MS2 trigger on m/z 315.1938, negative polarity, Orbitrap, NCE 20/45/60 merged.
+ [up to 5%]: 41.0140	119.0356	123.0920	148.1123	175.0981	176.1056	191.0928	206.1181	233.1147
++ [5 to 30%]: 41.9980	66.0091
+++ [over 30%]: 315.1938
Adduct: [M-H]-
Neutral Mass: 316.2012
Formula: C16H24N6O
Smiles: C1CCCN(c2nc3nonc3nc2N2CCCCCC2)CC1
